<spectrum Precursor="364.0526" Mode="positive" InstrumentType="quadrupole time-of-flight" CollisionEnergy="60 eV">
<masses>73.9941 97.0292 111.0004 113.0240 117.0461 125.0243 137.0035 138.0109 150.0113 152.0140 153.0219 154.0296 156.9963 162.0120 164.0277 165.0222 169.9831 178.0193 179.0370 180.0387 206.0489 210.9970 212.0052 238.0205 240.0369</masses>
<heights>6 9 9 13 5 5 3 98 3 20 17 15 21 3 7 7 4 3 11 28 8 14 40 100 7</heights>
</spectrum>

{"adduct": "[M+H]+", "formula": "C16H14ClN3O3S", "smiles": "CCn1c(SCc2cc(=O)c(O)co2)nnc1-c1ccc(Cl)cc1"}
